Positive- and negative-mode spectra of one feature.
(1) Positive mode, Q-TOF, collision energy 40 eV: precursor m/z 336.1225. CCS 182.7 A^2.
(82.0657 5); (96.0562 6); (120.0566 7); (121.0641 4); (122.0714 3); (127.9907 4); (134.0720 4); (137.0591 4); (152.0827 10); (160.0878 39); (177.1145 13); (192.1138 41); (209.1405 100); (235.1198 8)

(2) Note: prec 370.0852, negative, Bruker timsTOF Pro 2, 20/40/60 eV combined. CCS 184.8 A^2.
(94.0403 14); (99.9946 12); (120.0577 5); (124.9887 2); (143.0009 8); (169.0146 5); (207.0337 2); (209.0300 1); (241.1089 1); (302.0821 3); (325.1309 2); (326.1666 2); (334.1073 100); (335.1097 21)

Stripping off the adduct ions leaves 335.1152 from 336.1225 as [M+H]+, 335.1158 from 370.0852 as [M+Cl]-.
Q: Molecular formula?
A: C15H18ClN5O2
Q: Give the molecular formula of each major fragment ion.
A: from the [M+Cl]- precursor, 334.1073 C15H17ClN5O2-, 143.0009 C5H4ClN2O-, 99.9946 C4H3ClN-, 94.0403 C4H4N3-
Q: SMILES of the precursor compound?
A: COC1CC(CNC(=O)c2cc(Cl)c[nH]2)N(c2ccncn2)C1
Q: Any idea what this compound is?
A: 4-chloro-N-{[(2R,4R)-4-methoxy-1-(pyrimidin-4-yl)pyrrolidin-2-yl]methyl}-1H-pyrrole-2-carboxamide
